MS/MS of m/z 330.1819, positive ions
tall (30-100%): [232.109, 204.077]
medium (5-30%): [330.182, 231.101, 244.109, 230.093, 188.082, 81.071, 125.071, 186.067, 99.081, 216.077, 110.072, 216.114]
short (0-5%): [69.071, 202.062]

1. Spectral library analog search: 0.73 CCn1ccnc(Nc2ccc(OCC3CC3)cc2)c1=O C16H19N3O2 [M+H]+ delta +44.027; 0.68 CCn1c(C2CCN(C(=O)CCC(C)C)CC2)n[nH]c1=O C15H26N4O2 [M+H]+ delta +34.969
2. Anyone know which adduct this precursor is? [M+H]+
3. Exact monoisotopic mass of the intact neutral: 329.1739
4. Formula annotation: C18H23N3O3
5. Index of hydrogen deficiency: 9
6. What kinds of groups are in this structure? aniline nitrogen; benzene ring
7. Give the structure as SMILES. CCn1ccnc(Nc2ccc(OCC3CCOCC3)cc2)c1=O
8. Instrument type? Bruker timsTOF Pro 2
9. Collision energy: 40 eV
10. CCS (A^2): 192.9
